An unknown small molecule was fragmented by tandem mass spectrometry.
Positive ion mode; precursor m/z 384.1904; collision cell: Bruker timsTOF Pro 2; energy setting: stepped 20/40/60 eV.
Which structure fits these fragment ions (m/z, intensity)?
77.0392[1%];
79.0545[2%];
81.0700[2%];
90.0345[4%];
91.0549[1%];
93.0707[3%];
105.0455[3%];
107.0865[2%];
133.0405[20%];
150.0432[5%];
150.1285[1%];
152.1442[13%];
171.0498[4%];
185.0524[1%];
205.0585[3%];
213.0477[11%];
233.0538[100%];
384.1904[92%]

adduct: [M+H]+
formula: C19H24F3N3O2
groups: urea, pyridine, piperidine, trifluoromethyl
smiles: C1C=CCC2(C1)CCCN(C(=O)NCc1ccnc(OCC(F)(F)F)c1)C2
